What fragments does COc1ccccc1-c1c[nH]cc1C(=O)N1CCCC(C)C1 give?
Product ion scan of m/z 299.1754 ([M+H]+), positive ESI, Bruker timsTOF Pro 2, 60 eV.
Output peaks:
**+++ (> 30 %)** 185.048 [C11H7NO2+]
**++ (5–30 %)** 157.053 [C10H7NO+], 156.045 [C10H6NO+], 142.042 [C10H6O+], 130.042, 129.059 [C9H7N+], 102.047
CCS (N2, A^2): 170.7
